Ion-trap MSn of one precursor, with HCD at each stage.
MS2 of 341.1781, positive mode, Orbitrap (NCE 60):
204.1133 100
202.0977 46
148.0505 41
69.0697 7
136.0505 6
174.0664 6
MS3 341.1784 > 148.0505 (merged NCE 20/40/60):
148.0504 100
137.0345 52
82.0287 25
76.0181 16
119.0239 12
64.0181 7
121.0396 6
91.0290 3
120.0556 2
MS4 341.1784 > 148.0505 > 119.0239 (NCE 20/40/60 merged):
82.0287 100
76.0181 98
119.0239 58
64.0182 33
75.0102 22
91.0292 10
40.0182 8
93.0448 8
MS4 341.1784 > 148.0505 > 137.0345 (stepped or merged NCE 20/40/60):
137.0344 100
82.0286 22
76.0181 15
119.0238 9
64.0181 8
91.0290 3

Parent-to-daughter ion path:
C16H23F2N4O2+ -(C9H17F2NO)-> C7H6N3O+ -(CH3N)-> C6H3N2O+
PRECURSOR_TYPE:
[M+H]+
Suggest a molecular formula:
C16H22F2N4O2
2D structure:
O=C(Nc1ccc(N2CCCCC2)nc1)N1CCOCC(F)(F)C1
